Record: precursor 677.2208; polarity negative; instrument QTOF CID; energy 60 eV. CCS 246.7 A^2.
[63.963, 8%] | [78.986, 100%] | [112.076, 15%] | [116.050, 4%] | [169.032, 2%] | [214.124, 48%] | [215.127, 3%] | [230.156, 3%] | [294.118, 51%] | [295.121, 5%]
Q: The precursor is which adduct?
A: [2M-H]-
Q: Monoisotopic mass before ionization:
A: 339.1140
Q: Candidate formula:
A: C16H21NO5S
Q: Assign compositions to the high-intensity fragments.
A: 294.118 C15H20NO3S-, 214.124 C14H16NO-, 78.986 CH3O2S-
Q: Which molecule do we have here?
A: 1-({[2-(methanesulfonylmethyl)phenyl]methyl}carbamoyl)cyclopentane-1-carboxylic acid
Q: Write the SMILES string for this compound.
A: C1(C(=O)O)(C(=O)NCc2ccccc2CS(C)(=O)=O)CCCC1
